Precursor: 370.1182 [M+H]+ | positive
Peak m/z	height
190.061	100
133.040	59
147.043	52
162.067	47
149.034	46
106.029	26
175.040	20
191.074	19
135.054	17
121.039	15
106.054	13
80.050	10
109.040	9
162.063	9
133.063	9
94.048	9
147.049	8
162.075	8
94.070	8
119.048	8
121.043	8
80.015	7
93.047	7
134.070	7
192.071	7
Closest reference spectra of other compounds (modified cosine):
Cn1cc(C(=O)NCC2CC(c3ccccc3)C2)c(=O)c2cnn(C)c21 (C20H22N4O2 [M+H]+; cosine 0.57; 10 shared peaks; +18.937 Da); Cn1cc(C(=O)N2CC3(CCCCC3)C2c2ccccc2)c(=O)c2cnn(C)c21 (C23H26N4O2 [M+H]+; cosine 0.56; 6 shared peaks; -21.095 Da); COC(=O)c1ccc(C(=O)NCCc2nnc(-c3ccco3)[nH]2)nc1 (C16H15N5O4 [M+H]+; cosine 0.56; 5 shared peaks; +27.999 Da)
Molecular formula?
C14H19N5O5S
Parent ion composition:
C14H20N5O5S+
Assign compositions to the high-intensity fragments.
190.061 C9H8N3O2+, 162.067 C8H8N3O+, 121.043 C3H9N2OS+, 80.050 C5H6N+, 80.015 CH6NOS+
Best-matching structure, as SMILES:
CC(C)NC(=O)CNS(=O)(=O)c1cnc2c(c1)c(=O)n(C)c(=O)n2C
What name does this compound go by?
2-{1,3-dimethyl-2,4-dioxo-1H,2H,3H,4H-pyrido[2,3-d]pyrimidine-6-sulfonamido}-N-(propan-2-yl)acetamide
Instrument:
Bruker timsTOF Pro 2
Energy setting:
60 eV
Collision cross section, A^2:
191.9
